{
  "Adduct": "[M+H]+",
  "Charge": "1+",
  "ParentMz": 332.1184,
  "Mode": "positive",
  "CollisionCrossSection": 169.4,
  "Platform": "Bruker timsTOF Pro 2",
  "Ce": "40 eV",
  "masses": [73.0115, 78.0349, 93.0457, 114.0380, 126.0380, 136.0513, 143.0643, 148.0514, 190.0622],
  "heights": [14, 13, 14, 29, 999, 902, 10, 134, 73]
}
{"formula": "C15H17N5O2S", "smiles": "Cc1csc(CCNC(=O)CCn2nc3ccccn3c2=O)n1"}
